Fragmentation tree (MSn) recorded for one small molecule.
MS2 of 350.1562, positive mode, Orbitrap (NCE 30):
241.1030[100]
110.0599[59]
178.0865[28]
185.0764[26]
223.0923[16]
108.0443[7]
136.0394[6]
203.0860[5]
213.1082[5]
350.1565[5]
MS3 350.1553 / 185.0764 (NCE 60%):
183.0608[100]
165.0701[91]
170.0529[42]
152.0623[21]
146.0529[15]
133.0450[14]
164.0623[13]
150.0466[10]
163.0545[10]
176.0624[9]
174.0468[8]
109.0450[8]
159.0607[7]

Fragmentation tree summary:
C22H21FNO2+, minus C9H11NO2 gives C13H10F+
- Selected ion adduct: [M+H]+
- Composition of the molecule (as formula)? C22H20FNO2
- Name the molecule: CMPD1
- Structural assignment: O=C(CCCc1ccc(-c2ccccc2F)cc1)Nc1ccc(O)cc1
